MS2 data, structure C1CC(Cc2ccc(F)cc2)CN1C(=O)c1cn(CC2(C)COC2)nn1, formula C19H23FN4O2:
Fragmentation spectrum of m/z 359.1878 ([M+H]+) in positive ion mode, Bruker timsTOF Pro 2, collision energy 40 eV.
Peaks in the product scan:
82.030 16
96.082 15
109.046 100
135.062 25
149.077 33
154.087 75
161.077 15
163.093 37
178.103 68
180.119 53
192.119 19
247.125 30
